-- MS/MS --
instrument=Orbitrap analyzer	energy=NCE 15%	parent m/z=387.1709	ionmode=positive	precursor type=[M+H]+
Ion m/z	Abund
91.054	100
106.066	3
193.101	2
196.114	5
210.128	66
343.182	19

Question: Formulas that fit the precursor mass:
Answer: C21H23FN2O4 (-1.5 ppm), C16H32ClFN2OS2 (+2.0 ppm), C15H28ClFN2O6 (+4.2 ppm), C15H27N6O2PS (-4.6 ppm); 52 CHNOPSFCl formulas within 5 ppm
Question: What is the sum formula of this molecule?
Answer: C21H23FN2O4
Question: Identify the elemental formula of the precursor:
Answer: C21H24FN2O4+
Question: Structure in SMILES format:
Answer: CC(NC(=O)C(Cc1ccccc1)NC(=O)OCc1ccccc1)C(=O)CF
